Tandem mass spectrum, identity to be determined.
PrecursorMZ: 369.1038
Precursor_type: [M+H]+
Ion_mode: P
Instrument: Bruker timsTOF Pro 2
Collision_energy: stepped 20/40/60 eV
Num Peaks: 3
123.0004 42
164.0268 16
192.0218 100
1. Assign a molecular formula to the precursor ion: C17H22ClN2O3S+
2. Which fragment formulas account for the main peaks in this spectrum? 192.0218 C10H7ClNO+, 164.0268 C9H7ClN+
3. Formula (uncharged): C17H21ClN2O3S
4. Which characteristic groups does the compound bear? amide, benzene ring, indole, aryl chloride
5. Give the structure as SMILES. CCCN(C(=O)c1c(Cl)c2ccccc2n1C)C1CCS(=O)(=O)C1
